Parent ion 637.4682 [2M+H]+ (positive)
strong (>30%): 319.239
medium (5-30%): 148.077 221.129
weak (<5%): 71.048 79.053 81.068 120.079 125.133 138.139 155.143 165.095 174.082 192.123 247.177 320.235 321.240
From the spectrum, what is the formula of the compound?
C19H30N2O2
Functional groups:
amide; secondary amine; benzene ring
SMILES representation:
CCC(CC)C1CC(NCc2ccc(C(=O)NC)cc2)CCO1
Instrument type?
Bruker timsTOF Pro 2
CE:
20/40/60 eV combined
Collision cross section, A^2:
259.4
